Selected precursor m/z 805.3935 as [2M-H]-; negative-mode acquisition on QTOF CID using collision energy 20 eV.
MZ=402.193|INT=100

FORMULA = C23H25N5O2
